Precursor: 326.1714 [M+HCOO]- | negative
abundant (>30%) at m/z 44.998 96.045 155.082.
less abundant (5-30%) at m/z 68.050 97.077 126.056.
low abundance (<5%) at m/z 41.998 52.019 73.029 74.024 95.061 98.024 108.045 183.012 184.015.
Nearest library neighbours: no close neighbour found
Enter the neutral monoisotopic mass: 281.1739
Formula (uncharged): C14H23N3O3
Can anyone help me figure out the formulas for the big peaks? 155.082 C7H11N2O2-, 126.056 C6H8NO2-, 108.045 C6H6NO-, 98.024 C4H4NO2-, 97.077 C5H9N2-, 96.045 C5H6NO-, 73.029 C3H5O2-, 68.050 C4H6N-
Compound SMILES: O=C1COC2(CCN(C(=O)NC3CCCCC3)CC2)N1
MS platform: Orbitrap ID-X
Which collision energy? NCE 60
